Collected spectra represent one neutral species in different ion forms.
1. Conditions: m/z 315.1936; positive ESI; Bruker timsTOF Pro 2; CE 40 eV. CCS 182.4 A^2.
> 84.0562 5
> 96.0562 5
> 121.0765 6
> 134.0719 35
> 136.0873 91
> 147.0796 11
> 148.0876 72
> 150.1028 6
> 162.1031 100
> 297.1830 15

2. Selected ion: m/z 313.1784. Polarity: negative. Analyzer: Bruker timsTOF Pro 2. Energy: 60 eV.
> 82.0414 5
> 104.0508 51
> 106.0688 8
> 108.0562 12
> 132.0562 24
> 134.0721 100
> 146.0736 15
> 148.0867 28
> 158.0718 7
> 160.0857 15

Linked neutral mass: 314.1863 from 315.1936 as [M+H]+, 314.1857 from 313.1784 as [M-H]-
FORMULA: C16H22N6O
FRAGMENTS: from the [M-H]- precursor, 146.0736 C8H8N3-, 134.0721 C7H8N3-, 108.0562 C5H6N3-, 104.0508 C7H6N-, 82.0414 C3H4N3-
SMILES: Cc1nnc(C2CC(O)C(CNc3cc4c(nn3)CCC4)C2)[nH]1
